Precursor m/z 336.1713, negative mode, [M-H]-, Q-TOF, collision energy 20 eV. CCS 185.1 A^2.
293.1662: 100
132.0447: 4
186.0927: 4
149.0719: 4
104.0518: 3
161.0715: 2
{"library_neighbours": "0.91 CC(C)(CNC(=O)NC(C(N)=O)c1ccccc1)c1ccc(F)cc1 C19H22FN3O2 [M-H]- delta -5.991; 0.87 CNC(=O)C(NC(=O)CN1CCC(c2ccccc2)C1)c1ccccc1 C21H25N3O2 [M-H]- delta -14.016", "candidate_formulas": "C20H23N3O2 (-1.3 ppm), C11H25FN7O2P (-1.7 ppm), C15H29FNO4P (-9.6 ppm); 28 CHNOPSFCl formulas within 10 ppm", "formula": "C20H23N3O2", "groups": "amide; urea; benzene ring", "smiles": "Cc1ccccc1C1(CNC(=O)NC(C(N)=O)c2ccccc2)CC1"}
